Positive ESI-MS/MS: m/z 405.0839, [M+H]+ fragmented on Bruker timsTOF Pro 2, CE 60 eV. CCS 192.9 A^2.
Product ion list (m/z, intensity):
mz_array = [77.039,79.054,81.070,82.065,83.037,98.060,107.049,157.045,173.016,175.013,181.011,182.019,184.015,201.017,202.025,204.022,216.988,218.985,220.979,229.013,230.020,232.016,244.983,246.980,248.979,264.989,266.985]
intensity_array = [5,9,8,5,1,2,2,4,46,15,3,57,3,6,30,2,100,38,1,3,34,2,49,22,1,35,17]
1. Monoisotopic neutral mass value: 404.0762
2. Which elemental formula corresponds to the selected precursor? C20H19ClFN2O2S+
3. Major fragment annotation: 264.989 C13H7ClFOS+; 216.988 C12H6ClS+; 202.025 C12H7FS+; 201.017 C12H6FS+; 82.065 C5H8N+; 81.070 C6H9+; 79.054 C6H7+; 77.039 C6H5+
4. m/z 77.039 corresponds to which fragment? C6H5+
5. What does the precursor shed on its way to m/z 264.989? C7H12N2O
6. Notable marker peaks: 77.039 = phenyl
7. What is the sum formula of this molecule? C20H18ClFN2O2S
8. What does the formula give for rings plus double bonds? 12
9. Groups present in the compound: amide, lactam, benzene ring, aryl fluoride, aryl chloride
10. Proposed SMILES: O=C1CC2(CN1)CC(NC(=O)c1c(F)cccc1Sc1ccc(Cl)cc1)C2
11. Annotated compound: 2-[(4-chlorophenyl)sulfanyl]-6-fluoro-N-{7-oxo-6-azaspiro[3.4]octan-2-yl}benzamide
